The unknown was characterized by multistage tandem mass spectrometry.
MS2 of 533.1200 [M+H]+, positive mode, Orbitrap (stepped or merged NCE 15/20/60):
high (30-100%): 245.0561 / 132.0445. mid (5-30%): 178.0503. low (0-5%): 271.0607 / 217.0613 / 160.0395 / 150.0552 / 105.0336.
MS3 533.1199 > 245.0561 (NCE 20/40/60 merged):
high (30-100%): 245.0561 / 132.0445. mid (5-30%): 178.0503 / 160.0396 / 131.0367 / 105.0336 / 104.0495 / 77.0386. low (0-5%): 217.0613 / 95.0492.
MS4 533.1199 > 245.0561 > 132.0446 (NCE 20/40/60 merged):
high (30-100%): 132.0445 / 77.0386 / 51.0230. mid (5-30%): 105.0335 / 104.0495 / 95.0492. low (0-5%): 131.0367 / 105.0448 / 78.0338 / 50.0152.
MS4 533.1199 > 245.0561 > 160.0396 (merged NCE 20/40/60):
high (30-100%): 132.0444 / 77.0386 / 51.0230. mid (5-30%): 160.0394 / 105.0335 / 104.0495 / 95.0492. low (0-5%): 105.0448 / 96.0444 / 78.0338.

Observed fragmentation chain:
C27H21N2O10+ -(C15H12O6)-> C12H9N2O4+ -(C4H3NO3)-> C8H6NO+
C27H21N2O10+ -(C15H12O6)-> C12H9N2O4+ -(C3H3NO2)-> C9H6NO2+
Formula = C27H20N2O10
Name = Dethiosecoemestrin
Smiles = c1cc(C=O)cc(Oc2cc(C(=O)OC3C=COC=C4C=C5C(=O)N(C)C(=O)C(=O)N5C43)ccc2OC)c1O
Main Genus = Aspergillus
